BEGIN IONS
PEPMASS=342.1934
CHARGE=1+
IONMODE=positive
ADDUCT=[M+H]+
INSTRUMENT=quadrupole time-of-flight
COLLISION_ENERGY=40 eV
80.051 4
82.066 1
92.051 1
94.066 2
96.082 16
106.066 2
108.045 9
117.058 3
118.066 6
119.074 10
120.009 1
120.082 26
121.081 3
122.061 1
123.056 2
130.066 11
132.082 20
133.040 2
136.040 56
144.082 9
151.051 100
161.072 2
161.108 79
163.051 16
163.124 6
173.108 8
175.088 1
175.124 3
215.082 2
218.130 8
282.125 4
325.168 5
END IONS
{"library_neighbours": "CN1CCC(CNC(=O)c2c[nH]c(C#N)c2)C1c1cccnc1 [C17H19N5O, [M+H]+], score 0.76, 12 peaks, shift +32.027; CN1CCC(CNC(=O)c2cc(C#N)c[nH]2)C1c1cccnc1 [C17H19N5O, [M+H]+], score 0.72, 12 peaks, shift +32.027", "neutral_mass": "341.1852", "formula": "C18H23N5O2", "fragments": "161.108 C10H13N2+; 151.051 C7H7N2O2+; 136.040 C7H6NO2+", "rdbe": "10", "smiles": "CN1CCC(CNC(=O)c2cc(C(N)=O)cn2C)C1c1cccnc1", "name": "1-methyl-N2-{[(2R,3S)-1-methyl-2-(pyridin-3-yl)pyrrolidin-3-yl]methyl}-1H-pyrrole-2,4-dicarboxamide"}
